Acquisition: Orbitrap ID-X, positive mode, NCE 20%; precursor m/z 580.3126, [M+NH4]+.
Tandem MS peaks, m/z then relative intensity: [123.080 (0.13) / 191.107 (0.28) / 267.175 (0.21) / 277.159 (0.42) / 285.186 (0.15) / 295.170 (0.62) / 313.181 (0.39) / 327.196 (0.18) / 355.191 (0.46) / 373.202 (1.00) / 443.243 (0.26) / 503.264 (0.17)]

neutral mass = 562.2778
precursor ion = C30H46NO10+
fragments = 503.264 C28H39O8+, 443.243 C26H35O6+, 373.202 C22H29O5+, 355.191 C22H27O4+, 191.107 C12H15O2+
formula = C30H42O10
rdbe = 10
class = Lipids and lipid-like molecules > Prenol lipids > Diterpenoids
groups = ester; ketone
smiles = CCCC(=O)OC1C(C)CC2(OC(C)=O)C(=O)C3(C)C4CC(C)(C)C(OC(C)=O)C4C(=O)C3(C)C(OC(C)=O)C12
